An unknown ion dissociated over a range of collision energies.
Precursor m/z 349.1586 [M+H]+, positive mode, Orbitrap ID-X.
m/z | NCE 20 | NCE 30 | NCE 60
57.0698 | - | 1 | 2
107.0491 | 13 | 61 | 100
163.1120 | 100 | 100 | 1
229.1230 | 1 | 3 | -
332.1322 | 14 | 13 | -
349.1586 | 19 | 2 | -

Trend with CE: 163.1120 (C11H15O+) dominant early, 107.0491 (C7H7O+) dominant late.
Major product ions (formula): 332.1322 C18H22NO3S+, 163.1120 C11H15O+, 107.0491 C7H7O+. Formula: C18H24N2O3S. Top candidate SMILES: CCCCOc1ccc(CCC=C2SC(=O)N(CCN)C2=O)cc1.
